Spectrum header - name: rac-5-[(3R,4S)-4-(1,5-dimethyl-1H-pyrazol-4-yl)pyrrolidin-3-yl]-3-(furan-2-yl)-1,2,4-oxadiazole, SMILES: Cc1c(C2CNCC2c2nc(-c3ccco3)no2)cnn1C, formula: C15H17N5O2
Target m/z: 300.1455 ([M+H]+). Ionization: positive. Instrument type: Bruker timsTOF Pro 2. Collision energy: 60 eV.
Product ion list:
masses: [77.0390, 80.0498, 93.0579, 94.0657, 95.0604, 105.0451, 107.0607, 109.0765, 119.0614, 121.0768, 122.0842, 123.0922, 133.0766, 135.0925, 138.1036]
heights: [69, 139, 60, 222, 82, 83, 129, 999, 128, 396, 171, 312, 87, 128, 55]
